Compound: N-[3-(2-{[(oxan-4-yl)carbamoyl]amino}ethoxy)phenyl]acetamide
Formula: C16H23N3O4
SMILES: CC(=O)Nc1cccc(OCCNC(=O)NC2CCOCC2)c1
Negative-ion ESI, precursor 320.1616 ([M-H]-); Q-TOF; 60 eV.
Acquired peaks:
mz,intensity,formula
108.0461,100,C6H6NO-
134.0248,29,C7H4NO2-
150.0552,10,C8H8NO2-
67.0193,6,C4H3O-
CCS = 175.4
